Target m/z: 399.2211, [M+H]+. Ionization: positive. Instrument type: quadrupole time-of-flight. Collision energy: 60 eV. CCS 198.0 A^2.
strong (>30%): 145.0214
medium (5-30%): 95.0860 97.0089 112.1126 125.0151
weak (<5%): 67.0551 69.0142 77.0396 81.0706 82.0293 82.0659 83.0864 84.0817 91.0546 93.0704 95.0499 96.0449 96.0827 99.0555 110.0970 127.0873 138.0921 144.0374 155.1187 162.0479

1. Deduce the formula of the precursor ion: C19H29F2N4O3+
2. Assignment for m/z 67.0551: C5H7+
3. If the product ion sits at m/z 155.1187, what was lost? C11H14F2N2O2
4. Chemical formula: C19H28F2N4O3
5. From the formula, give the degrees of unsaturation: 7
6. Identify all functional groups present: amide; methoxy; piperidine; pyrazole
7. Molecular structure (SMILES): CCC1CN(C(=O)CC2(OC)CCC2)CCC1NC(=O)c1cc(C(F)F)[nH]n1
